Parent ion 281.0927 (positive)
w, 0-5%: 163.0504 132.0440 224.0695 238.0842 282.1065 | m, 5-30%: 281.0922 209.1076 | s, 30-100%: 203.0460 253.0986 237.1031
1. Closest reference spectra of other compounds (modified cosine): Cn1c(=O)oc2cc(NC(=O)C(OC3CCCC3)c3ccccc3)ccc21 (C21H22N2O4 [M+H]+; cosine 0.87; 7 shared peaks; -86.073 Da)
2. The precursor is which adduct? [M+H-CH3OH]+
3. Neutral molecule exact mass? 312.1110
4. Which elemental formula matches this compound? C17H16N2O4
5. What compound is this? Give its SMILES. COC(C(=O)Nc1ccc2c(c1)oc(=O)n2C)c1ccccc1
6. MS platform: Bruker timsTOF Pro 2
7. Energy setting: 20 eV
8. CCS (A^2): 177.2
